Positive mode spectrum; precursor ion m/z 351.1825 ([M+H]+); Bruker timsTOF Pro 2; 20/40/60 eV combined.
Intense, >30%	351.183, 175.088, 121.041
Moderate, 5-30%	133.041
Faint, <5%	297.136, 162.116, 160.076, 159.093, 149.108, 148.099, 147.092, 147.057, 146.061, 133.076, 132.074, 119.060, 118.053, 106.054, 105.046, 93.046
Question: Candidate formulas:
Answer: C9H25ClF2N8O2 (-1.4 ppm), C20H22N4O2 (+2.7 ppm), C16H30O6S (-3.1 ppm), C14H27ClN4O4 (+9.0 ppm); 44 CHNOPSFCl formulas within 10 ppm
Question: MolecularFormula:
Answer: C20H22N4O2
Question: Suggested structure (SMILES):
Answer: O=C(NCCC1C(=O)Nc2ccccc21)c1ccc(NCC2CC2)nc1
